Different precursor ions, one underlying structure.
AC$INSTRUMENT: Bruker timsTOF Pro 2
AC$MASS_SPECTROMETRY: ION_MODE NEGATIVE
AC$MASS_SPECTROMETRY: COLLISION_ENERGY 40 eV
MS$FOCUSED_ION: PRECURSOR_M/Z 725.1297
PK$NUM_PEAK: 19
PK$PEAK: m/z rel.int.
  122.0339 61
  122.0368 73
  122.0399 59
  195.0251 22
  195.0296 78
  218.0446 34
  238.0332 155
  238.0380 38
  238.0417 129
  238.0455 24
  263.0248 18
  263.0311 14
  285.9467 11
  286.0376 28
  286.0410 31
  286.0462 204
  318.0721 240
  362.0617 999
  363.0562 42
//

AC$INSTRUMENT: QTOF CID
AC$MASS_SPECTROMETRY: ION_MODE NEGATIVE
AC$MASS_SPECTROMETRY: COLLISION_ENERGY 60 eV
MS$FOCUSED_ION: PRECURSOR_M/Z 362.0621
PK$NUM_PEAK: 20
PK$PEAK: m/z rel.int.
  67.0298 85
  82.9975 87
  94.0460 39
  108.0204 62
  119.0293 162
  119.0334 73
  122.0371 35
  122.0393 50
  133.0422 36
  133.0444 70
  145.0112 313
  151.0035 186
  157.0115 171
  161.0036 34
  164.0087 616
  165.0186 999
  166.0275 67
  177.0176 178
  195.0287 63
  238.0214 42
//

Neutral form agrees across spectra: 363.0685 from 725.1297 as [2M-H]-; 363.0694 from 362.0621 as [M-H]-.
FORMULA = C16H14FN3O4S
FRAGMENTS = from the [M-H]- precursor, 177.0176 C10H6FS-, 165.0186 C9H6FS-, 157.0115 C10H5S-, 145.0112 C9H5S-, 67.0298 C3H3N2-
SMILES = c1(COC)c(C(=O)Nc2ccn(CC(=O)O)n2)sc2cccc(F)c12
